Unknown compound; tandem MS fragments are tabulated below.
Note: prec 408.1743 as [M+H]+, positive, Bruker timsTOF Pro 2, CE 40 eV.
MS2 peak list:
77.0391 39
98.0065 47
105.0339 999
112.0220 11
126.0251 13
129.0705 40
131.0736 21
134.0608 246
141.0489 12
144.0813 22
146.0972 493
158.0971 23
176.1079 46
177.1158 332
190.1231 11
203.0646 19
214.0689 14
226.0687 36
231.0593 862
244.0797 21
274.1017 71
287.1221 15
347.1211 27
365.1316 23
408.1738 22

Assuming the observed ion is [M+H]+, M is 408.1743 - 1.0073 = 407.1670 Da.
Of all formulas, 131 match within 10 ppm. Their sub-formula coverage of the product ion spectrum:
C17H24F3N3O5 +0.5 ppm, 100%
C23H25N3O2S +0.7 ppm, 100%
C16H25N9S2 -1.0 ppm, 100%
C15H21N9O5 +1.1 ppm, 100%
No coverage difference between C23H25N3O2S and C16H25N9S2 was observed; formula = C23H25N3O2S (+0.7 ppm, RDBE 13).
Fragment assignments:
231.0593 C12H11N2OS+, loss of C11H15NO
177.1158 C11H15NO+, loss of C12H11N2OS
146.0972 C10H12N+, loss of C13H14N2O2S
134.0608 C8H8NO+, loss of C15H18N2OS
105.0339 C7H5O+, loss of C16H21N3OS; benzoyl
Suggested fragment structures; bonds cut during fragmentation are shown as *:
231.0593 *Cc1csc(CNC(=O)c2ccccc2)n1
177.1158 *N1CCOC(C)(c2ccccc2)C1
134.0608 *CNC(=O)c1ccccc1
105.0339 *C(=O)c1ccccc1
Correct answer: CC1(c2ccccc2)CN(Cc2csc(CNC(=O)c3ccccc3)n2)CCO1 with formula C23H25N3O2S
